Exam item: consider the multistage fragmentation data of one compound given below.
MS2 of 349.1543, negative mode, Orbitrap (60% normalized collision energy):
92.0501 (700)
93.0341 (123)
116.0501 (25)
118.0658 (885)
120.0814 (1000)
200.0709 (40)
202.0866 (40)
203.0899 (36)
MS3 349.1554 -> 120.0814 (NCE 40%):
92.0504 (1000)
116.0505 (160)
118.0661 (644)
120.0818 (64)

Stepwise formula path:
C21H21N2O3- -(C13H11NO3)-> C8H10N-
{"adduct": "[M-H]-", "formula": "C21H22N2O3", "class": "Benzene and substituted derivatives / Anilides", "smiles": "CCc1cccc2c1c(O)c(C(=O)N(CC)c1ccccc1)c(=O)n2C", "name": "Paquinimod"}
